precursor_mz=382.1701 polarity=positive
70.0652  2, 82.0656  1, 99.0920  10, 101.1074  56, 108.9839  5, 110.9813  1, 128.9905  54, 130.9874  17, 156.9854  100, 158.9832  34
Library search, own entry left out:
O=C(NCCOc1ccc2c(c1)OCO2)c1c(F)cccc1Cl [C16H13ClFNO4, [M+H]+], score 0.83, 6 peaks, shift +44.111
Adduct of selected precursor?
[M+H]+
Which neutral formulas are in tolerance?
C19H25ClFN3O2 (+2.3 ppm), C13H27ClF3N3O4 (-3.7 ppm), C21H24N3O2P (+5.8 ppm), C24H25ClFN (-8.2 ppm), C19H22F3N3O2 (-9.4 ppm); 77 CHNOPSFCl formulas within 10 ppm
Molecular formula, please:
C19H25ClFN3O2
Structure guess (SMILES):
CN1CCN(C(=O)CC2CCN(C(=O)c3ccc(F)c(Cl)c3)CC2)CC1
MS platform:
Bruker timsTOF Pro 2
Collision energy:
60 eV
CCS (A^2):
185.3
